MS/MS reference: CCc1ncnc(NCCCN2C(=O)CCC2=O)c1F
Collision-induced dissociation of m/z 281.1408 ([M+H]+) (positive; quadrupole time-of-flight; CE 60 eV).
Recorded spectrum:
127.055 100
84.045 69 C4H6NO+
142.078 37 C6H9FN3+
112.040 31 C5H6NO2+
100.044 27
97.012 15
140.071 14 C7H10NO2+
112.076 9 C6H10NO+
99.036 5 C4H4FN2+
154.078 5 C7H9FN3+
126.059 4 C6H7FN2+
115.068 4
125.052 4 C6H6FN2+
84.082 3 C5H10N+
139.054 2
140.062 2 C6H7FN3+
